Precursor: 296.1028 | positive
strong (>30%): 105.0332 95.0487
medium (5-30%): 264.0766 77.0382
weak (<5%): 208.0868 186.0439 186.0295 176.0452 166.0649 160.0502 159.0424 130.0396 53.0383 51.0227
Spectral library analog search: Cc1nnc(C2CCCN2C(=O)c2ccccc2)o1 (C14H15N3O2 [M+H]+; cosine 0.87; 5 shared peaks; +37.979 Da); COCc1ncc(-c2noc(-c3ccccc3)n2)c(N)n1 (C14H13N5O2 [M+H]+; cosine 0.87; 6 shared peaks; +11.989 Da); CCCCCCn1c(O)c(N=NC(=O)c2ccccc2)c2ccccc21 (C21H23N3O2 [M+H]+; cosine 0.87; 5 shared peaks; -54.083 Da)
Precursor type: [M+H]+
Mass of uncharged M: 295.0957
Write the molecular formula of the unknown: C16H13N3O3
What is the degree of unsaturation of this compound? 12
Annotated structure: COC(=O)Nc1nc2ccc(C(=O)c3ccccc3)cc2[nH]1
Molecule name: mebendazole
Which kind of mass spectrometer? Orbitrap ID-X
Collision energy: NCE 60
